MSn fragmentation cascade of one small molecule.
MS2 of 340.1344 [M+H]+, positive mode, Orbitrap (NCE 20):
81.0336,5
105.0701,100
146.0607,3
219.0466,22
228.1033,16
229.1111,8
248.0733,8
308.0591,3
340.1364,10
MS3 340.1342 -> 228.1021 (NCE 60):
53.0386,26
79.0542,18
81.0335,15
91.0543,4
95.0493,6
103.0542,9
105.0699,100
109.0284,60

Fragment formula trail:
C20H19FNO3+ -(C6H5FO)-> C14H14NO2+
formula: C20H18FNO3
smiles: Cc1ccc(CNC(=O)c2ccc(COc3ccc(F)cc3)o2)cc1
